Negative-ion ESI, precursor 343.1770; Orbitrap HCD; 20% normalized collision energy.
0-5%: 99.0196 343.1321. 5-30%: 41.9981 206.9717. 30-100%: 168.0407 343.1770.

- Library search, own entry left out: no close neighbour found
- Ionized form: [M-H]-
- Monoisotopic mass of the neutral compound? 344.1848
- Possible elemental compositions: C18H24N4O3 (-1.6 ppm), C10H26ClFN8O2 (-2.5 ppm), C18H27ClF2N2 (+3.5 ppm), C13H27F3N4OS (-4.3 ppm), C12H29ClN4O5 (+4.7 ppm); 24 CHNOPSFCl formulas within 5 ppm
- What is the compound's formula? C18H24N4O3
- Are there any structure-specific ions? 41.9981 = cyanate
- What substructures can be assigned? imide, urea, benzene ring, piperidine
- Tentative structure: O=C(NCCN1C(=O)CNC1=O)N1CCC(Cc2ccccc2)CC1
